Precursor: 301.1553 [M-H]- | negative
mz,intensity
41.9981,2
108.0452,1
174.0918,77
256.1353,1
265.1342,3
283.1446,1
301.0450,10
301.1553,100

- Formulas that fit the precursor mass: C14H26ClF3O (+0.5 ppm), C12H23ClN6O (+1.3 ppm), C17H22N2O3 (-1.5 ppm), C17H25ClF2 (+4.3 ppm), C12H25F3N2OS (-4.6 ppm); 13 CHNOPSFCl formulas within 5 ppm
- Predicted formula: C17H22N2O3
- Ion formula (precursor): C17H21N2O3-
- Main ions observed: 265.1342 C17H17N2O-; 174.0918 C11H12NO-
- Losses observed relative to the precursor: H4O2 (two waters) to 265.1342
- Elucidated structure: C1CN(C(=O)C2(Cc3ccccc3)CC2)CCC1(O)C(N)=O
- Which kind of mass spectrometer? Orbitrap ID-X
- Which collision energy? NCE 20
